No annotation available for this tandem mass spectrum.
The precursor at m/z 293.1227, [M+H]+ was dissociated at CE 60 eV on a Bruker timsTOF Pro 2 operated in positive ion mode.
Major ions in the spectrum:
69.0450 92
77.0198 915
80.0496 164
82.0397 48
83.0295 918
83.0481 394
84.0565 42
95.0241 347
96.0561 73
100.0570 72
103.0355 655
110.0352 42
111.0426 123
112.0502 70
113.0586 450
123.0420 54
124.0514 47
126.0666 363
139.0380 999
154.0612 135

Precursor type [M+H]+; M(neutral) = 293.1227 - 1.0073 = 292.1154 Da.
The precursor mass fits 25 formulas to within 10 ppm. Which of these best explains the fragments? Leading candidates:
C12H19F2N2O2P +0.7 ppm, 80%
C11H15F3N4O2 +2.4 ppm, 100%
C11H18F2N4OS -5.2 ppm, 100%
C14H14F2N4O +6.4 ppm, 81%
Parsimony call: C11H15F3N4O2 (+2.4 ppm, RDBE 5) beats C11H18F2N4OS, which covers the fragments equally but needs more heteroatom kinds.
Fragment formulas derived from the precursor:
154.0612 C6H8N3O2+, loss of C5H8F3N
126.0666 C5H8N3O+, loss of C6H8F3NO
111.0426 C4H6F3+, loss of C7H10N4O2
103.0355 C5H5F2+, loss of C6H11FN4O2
95.0241 C4H3N2O+, loss of C7H13F3N2O
83.0481 C5H7O+, loss of C6H9F3N4O
83.0295 C5H4F+, loss of C6H12F2N4O2
80.0496 C5H6N+, loss of C6H10F3N3O2
77.0198 C3H3F2+, loss of C8H13FN4O2
Compound: COc1nn(C)cc1NC(=O)NCC1CC1C(F)(F)F; Formula: C11H15F3N4O2
